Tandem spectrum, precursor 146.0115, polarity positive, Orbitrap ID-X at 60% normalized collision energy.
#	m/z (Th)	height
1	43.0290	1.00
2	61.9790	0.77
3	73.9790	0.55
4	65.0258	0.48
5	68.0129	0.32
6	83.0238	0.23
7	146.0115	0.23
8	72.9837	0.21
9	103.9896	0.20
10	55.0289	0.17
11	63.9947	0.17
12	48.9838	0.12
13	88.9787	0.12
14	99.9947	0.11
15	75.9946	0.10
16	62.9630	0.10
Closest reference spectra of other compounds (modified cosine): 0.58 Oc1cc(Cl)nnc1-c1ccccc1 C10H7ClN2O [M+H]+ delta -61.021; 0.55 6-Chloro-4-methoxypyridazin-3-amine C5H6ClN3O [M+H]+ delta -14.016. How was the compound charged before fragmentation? [M+H]+. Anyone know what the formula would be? C4H4ClN3O. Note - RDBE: 4. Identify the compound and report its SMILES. c1(Cl)cc(=O)c(N)n[nH]1. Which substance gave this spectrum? 3-Amino-6-chloropyridazin-4-ol.
